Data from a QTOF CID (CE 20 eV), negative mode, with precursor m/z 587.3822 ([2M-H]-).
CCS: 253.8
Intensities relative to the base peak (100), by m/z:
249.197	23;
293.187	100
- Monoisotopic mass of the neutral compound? 294.1943
- Determine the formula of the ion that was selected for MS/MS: C32H51N4O6-
- Identify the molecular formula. C16H26N2O3
- Connectivity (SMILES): N(CC1CCC(CN)CC1)C(=O)C1(C(=O)O)CC=CCC1
